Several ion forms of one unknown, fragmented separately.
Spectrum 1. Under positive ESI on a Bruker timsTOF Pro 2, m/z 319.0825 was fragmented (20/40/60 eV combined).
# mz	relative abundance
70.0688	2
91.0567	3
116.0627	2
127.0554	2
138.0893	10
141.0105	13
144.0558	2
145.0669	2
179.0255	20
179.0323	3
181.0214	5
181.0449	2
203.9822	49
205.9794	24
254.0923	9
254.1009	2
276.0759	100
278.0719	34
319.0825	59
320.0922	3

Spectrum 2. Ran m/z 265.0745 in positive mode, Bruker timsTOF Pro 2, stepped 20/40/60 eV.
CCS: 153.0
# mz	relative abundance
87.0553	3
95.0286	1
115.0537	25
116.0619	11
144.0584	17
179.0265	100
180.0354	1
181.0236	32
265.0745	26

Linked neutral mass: 296.0933 from 319.0825 as [M+Na]+, 296.0934 from 265.0745 as [M+H-CH3OH]+
What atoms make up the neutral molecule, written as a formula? C14H17ClN2O3. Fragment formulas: from the [M+H-CH3OH]+ precursor, 179.0265 C10H8ClO+; 116.0619 C9H8+; 115.0537 C9H7+. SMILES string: COCCN1C(=O)NC2CC1(C)Oc1c(Cl)cccc12.
